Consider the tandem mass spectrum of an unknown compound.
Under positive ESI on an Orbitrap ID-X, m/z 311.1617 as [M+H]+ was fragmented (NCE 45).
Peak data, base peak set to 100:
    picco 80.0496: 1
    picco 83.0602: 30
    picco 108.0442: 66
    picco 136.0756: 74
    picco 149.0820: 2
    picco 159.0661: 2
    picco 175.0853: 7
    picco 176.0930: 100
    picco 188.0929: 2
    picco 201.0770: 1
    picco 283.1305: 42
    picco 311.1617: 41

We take [M+H]+, so the intact neutral weighs 311.1617 - 1.0073 = 310.1544 Da.
Got 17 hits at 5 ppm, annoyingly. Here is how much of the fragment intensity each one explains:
C8H20ClFN10 -0.2 ppm, 68%
C16H18N6O +0.7 ppm, 100%
C16H26N2S2 +2.2 ppm, 23%
C13H19FN6O2 -3.0 ppm, 100%
C14H23N4O2P -4.6 ppm, 66%
Tied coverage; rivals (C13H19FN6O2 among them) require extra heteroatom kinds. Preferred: C16H18N6O, +0.7 ppm, RDBE 11.
Fragments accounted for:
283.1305 C14H15N6O+, loss of ethylene (C2H4)
176.0930 C8H10N5+, loss of C8H9NO
175.0853 C8H9N5+, loss of C8H10NO
136.0756 C8H10NO+, loss of C8H9N5
108.0442 C6H6NO+, loss of C10H13N5
83.0602 C4H7N2+, loss of C12H12N4O
Fragment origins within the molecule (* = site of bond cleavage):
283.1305 *Oc1ccc(CNc2cc(-n3ccnc3C)ncn2)cn1
176.0930 *Nc1cc(-n2ccnc2C)ncn1
175.0853 *Nc1cc(-n2ccnc2C)ncn1
136.0756 *Cc1ccc(OCC)nc1
Record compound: N-[(6-ethoxypyridin-3-yl)methyl]-6-(2-methyl-1H-imidazol-1-yl)pyrimidin-4-amine [C16H18N6O] CCOc1ccc(CNc2cc(-n3ccnc3C)ncn2)cn1
